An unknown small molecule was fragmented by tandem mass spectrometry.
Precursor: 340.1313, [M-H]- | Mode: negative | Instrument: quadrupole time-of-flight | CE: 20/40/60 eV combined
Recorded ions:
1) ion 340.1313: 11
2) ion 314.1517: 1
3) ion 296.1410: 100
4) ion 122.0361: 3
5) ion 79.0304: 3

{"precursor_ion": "C18H18N3O4-", "fragments": "296.1410 C17H18N3O2-; 79.0304 C4H3N2-", "neutral_losses": "CO2 (carbon dioxide) to 296.1410", "formula": "C18H19N3O4", "rdbe": "11", "smiles": "OC(=O)c1cnc(C(=O)NC2(c3ccc(OC)cc3)CCCC2)cn1", "name": "5-{[1-(4-methoxyphenyl)cyclopentyl]carbamoyl}pyrazine-2-carboxylic acid"}
